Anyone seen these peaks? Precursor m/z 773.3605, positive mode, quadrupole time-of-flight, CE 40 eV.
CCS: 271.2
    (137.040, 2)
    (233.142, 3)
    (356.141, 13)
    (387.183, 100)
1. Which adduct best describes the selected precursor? [2M+H]+
2. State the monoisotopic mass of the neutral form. 386.1754
3. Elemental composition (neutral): C20H23FN4O3
4. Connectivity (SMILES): CNC(=O)c1cc2n(n1)CC1(CCN(C(=O)c3cc(C)ccc3F)CC1)OC2
